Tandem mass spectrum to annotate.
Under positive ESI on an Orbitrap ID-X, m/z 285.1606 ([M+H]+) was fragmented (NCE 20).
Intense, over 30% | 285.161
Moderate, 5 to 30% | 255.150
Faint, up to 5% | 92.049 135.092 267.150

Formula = C17H20N2O2
Class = Benzene and substituted derivatives / Phenylacetamides
Smiles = CCN(Cc1ccncc1)C(=O)C(CO)c1ccccc1
Name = tropicamide
